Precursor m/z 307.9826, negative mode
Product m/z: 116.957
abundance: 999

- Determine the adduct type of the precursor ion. [M-H]-
- what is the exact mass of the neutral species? 308.9896
- Possible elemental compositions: C7H6F2N5O3PS (+0.6 ppm), C10H12ClNO4S2 (+0.8 ppm), C7H13ClFNO5S2 (-2.9 ppm), C11H4F5NO2S (+5.1 ppm), C11H7N3O4S2 (+6.7 ppm); 65 CHNOPSFCl formulas within 10 ppm
- What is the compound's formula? C10H12ClNO4S2
- Which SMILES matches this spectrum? O=C(O)CN(C1CCC1)S(=O)(=O)c1sccc1Cl
- Instrument: Bruker timsTOF Pro 2
- Which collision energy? 60 eV
- Collision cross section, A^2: 160.1
